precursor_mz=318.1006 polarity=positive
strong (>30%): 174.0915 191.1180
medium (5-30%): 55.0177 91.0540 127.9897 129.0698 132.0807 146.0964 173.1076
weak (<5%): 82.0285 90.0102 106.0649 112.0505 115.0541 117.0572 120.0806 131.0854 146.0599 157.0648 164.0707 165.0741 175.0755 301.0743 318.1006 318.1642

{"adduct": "[M+H]+", "candidate_formulas": "C16H16ClN3O2 (+0.7 ppm), C12H17FN3O4P (-2.4 ppm), C13H17ClFN3O3 (-2.9 ppm); 25 CHNOPSFCl formulas within 5 ppm", "formula": "C16H16ClN3O2", "fragments": "191.1180 C11H15N2O+, 174.0915 C11H12NO+, 173.1076 C11H13N2+, 132.0807 C9H10N+, 129.0698 C10H9+, 127.9897 C5H3ClNO+, 91.0540 C7H7+, 55.0177 C3H3O+", "smiles": "O=C1CCC(NC(=O)c2cc(Cl)c[nH]2)C(c2ccccc2)N1", "name": "rac-4-chloro-N-[(2R,3S)-6-oxo-2-phenylpiperidin-3-yl]-1H-pyrrole-2-carboxamide", "instrument": "Orbitrap ID-X", "collision_energy": "NCE 20/30/60 merged"}
